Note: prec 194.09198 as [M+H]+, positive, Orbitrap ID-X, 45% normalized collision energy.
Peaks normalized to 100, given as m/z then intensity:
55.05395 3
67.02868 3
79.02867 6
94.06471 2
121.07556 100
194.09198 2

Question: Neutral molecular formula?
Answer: C9H11N3O2
Question: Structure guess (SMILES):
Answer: O=C(O)c1cc(N2CCCC2)ncn1
Question: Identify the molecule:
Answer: 6-(pyrrolidin-1-yl)pyrimidine-4-carboxylic acid
